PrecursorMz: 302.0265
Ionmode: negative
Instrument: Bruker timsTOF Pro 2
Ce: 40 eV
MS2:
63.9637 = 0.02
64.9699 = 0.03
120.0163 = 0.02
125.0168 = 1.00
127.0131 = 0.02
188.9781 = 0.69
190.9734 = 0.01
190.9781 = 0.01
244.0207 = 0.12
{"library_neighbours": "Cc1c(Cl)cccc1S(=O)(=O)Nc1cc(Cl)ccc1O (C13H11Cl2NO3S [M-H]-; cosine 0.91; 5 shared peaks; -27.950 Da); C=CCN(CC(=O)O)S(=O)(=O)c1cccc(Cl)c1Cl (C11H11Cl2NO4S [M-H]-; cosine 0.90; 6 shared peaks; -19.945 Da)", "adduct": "[M-H]-", "candidate_formulas": "C15H7F2NO4 (-1.8 ppm), C12H14ClNO4S (+1.9 ppm), C12H15Cl2N3S (-8.6 ppm); 62 CHNOPSFCl formulas within 10 ppm", "formula": "C12H14ClNO4S", "precursor_ion": "C12H13ClNO4S-", "rdbe": "6", "smiles": "C=CCN(CC(=O)O)S(=O)(=O)c1cc(Cl)ccc1C"}
